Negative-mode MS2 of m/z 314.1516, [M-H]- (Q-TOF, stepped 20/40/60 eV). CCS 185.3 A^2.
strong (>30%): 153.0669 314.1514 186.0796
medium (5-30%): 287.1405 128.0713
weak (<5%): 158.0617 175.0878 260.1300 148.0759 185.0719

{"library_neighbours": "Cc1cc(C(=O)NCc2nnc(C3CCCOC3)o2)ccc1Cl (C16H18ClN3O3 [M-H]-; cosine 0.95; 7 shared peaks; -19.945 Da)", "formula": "C17H21N3O3", "neutral_losses": "CHN (hydrogen cyanide) to 287.1405", "groups": "amide, benzene ring", "smiles": "C1OCCCC1c1nnc(CNC(=O)c2ccc(C)cc2C)o1"}
